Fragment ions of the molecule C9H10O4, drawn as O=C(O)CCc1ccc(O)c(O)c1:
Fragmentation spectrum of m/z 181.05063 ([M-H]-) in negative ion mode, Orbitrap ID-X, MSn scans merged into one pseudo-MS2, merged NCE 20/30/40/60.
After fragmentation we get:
High (> 30 %): m/z 59.01347 [C2H3O2-], 109.02935 [C6H5O2-], 119.05015 [C8H7O-], 121.02937 [C7H5O2-], 135.04495 [C8H7O2-], 137.06066 [C8H9O2-], 181.05047 [C9H9O4-]
Mid (5–30 %): m/z 41.00302 [C2HO-], 93.03445 [C6H5O-], 95.05012 [C6H7O-], 108.02156 [C6H4O2-], 109.06576 [C7H9O-], 122.03722 [C7H6O2-], 134.03722, 137.02436
Low (≤ 5 %): m/z 81.03444 [C5H5O-]
